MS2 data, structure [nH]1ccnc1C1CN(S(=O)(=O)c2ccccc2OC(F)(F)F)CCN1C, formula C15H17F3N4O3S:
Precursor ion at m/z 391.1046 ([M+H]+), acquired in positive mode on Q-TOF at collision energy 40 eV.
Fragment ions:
# LOW, 0-5%
82.0527 [C4H6N2+]
# MID, 5-30%
69.0447 [C3H5N2+], 98.0837 [C5H10N2+], 323.0670 [C12H14F3N2O3S+]
# HIGH, 30-100%
97.0762 [C5H9N2+]
CCS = 176.6
